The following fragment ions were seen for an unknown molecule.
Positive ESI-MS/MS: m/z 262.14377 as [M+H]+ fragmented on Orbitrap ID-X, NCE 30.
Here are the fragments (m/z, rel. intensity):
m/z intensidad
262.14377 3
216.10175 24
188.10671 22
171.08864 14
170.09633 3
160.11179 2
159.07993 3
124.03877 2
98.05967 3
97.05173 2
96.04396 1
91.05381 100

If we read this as [M+H]+, the neutral should be 262.14377 - 1.0073 = 261.1365 Da.
My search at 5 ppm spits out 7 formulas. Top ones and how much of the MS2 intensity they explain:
C15H19NO3 0.0 ppm, 99%
C8H19N7OS -2.6 ppm, 74%
C9H20N5O2P +4.0 ppm, 89%
Note: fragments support C15H19NO3 best. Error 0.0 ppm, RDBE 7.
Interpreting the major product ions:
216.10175 C13H14NO2+, loss of ethanol (C2H6O)
188.10671 C12H14NO+, loss of C3H6O2 (methyl acetate or propionic acid)
171.08864 C8H13NO3+, loss of C7H7
170.09633 C12H12N+, loss of C3H8O3
159.07993 C11H11O+, loss of C4H9NO2
91.05381 C7H7+, loss of C8H13NO3; benzyl/tropylium
Which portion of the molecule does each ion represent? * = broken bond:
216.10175 *C(=O)C1CCN(Cc2ccccc2)CC1=O
188.10671 *C1CCN(Cc2ccccc2)CC1=O
171.08864 *N1CCC(C(=O)OCC)C(=O)C1
91.05381 *Cc1ccccc1
What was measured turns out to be CCOC(=O)C1CCN(Cc2ccccc2)CC1=O, i.e. C15H19NO3.
